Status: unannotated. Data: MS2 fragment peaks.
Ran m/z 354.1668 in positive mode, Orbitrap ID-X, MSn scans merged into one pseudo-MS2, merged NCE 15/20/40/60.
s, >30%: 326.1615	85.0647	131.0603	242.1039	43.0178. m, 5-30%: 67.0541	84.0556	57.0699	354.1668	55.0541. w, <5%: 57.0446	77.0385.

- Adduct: [M+H]+
- MolecularFormula: C17H19N7O2
- Tentative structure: O=C(Cc1ccc(-n2cnnn2)cc1)Nc1cnn(CC2CCCO2)c1
